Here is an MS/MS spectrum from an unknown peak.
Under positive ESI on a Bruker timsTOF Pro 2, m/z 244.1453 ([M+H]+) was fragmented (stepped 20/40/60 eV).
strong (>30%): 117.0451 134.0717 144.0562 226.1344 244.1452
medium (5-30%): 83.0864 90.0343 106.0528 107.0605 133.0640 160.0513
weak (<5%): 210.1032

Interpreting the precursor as [M+H]+ gives M = 244.1453 - 1.0073, i.e. 243.1380 Da.
Formula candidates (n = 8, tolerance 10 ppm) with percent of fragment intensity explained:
C11H18FN3O2 -1.2 ppm, 6%
C6H19ClFN7 +2.4 ppm, 3%
C14H17N3O +3.5 ppm, 93%
C7H14FN9 +9.9 ppm, 47%
Evidence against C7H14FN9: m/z 226.1344 is matched only by C14H16N3+ from C14H17N3O.
Top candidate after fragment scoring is C14H17N3O at +3.5 ppm with RDBE 8.
Interpretation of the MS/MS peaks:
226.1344 C14H16N3+, loss of water (H2O)
210.1032 C13H12N3+, loss of CH6O
160.0513 C8H6N3O+, loss of C6H12
144.0562 C8H6N3+, loss of C6H12O
134.0717 C7H8N3+, loss of C7H10O
117.0451 C7H5N2+, loss of C7H13NO
90.0343 C6H4N+, loss of C8H14N2O
83.0864 C6H11+, loss of C8H7N3O
Pretty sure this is 2,4-dimethyl-N-{1H-pyrrolo[2,3-c]pyridin-5-yl}pent-4-enamide, C14H17N3O, SMILES C=C(C)CC(C)C(=O)Nc1cc2cc[nH]c2cn1.
